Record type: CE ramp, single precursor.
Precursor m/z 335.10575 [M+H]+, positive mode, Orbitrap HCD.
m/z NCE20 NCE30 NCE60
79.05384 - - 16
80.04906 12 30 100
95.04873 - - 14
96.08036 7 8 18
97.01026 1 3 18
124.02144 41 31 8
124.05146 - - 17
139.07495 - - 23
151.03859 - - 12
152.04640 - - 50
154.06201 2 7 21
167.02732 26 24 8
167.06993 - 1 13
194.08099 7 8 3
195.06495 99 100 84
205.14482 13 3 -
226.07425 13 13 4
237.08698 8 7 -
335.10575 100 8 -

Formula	C16H18N2O4S
Smiles	c1c(C(=O)NN=Cc2ccsc2C)cc(OC)c(OC)c1OC
